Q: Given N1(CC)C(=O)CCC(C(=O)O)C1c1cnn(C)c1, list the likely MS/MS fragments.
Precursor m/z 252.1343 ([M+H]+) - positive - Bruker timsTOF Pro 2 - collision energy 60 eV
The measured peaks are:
peak_mz = 80.049 83.061 93.058 94.065 95.060 105.045 106.053 119.060
RelativeIntensity = 58 31 28 48 27 100 23 67
CCS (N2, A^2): 155.9
